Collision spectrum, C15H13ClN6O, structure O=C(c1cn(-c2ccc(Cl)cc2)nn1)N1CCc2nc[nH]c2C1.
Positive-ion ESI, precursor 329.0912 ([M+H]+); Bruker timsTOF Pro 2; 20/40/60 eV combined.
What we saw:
Strong (30-100%) at m/z 107.061 [C6H7N2+]; 122.072 [C6H8N3+]; 180.022.
Medium (5-30%) at m/z 80.050 [C5H6N+]; 95.061 [C5H7N2+]; 111.000 [C6H4Cl+]; 116.050; 117.058; 131.061; 138.011; 140.027; 145.053; 150.011; 178.006; 301.086; 329.092 [C15H14ClN6O+].
CCS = 187.3
